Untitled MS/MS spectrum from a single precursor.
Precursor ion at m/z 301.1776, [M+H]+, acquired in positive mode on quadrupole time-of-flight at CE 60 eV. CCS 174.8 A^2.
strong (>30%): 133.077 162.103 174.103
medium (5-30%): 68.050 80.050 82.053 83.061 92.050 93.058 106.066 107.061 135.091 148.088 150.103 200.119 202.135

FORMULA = C15H20N6O
GROUPS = methoxy; aniline nitrogen; pyrrolidine; pyrimidine
SMILES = n1c(N2CC(OC)C(c3c[nH]nn3)C2)cc(C)nc1C1CC1
NAME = 2-cyclopropyl-4-[(3S,4S)-3-methoxy-4-(1H-1,2,3-triazol-4-yl)pyrrolidin-1-yl]-6-methylpyrimidine
